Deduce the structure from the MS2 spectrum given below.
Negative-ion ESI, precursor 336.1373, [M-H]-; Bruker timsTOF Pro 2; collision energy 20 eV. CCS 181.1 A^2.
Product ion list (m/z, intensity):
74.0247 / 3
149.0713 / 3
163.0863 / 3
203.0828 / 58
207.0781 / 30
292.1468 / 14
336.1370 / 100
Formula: C19H19N3O3
Smiles: O=C(CCc1ccccn1)NC(Cc1c[nH]c2ccccc12)C(=O)O
